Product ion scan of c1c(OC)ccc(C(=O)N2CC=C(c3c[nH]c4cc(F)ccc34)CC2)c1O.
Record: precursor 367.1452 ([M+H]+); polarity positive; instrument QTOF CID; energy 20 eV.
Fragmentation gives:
M/Z  rel_int  Ion
200.088  100.0  C13H11FN+
217.114  56.6  C13H14FN2+
151.040  51.6  C8H7O3+
180.067  19.2  C9H10NO3+
367.146  15.2  C21H20FN2O3+
188.088  11.4  C12H11FN+
168.066  7.8  C8H10NO3+
